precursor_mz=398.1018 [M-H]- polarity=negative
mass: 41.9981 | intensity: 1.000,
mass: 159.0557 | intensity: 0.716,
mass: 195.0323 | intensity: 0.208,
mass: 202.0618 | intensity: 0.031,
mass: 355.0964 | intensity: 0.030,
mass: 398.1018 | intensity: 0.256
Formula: C19H18ClN5O3. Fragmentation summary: 195.0323 C9H8ClN2O-, 159.0557 C9H7N2O-, 41.9981 CNO-. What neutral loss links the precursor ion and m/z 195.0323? C10H9N3O2. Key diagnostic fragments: 41.9981 = cyanate. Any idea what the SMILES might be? O=C(Nc1ccc2c(c1)CCN2C(N)=O)c1cc(N2CCNC2=O)ccc1Cl. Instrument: Orbitrap ID-X. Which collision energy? NCE 30%.
